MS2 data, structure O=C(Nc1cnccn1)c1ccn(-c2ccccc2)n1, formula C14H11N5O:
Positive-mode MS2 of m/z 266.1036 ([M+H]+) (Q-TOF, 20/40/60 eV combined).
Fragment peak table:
strong (>30%): 116.050 171.056 [C10H7N2O+] 266.104 [C14H12N5O+]
medium (5-30%): 89.039 97.040 [C4H5N2O+] 142.053 [C9H6N2+] 145.077 [C9H9N2+]
weak (<5%): 77.039 [C6H5+]
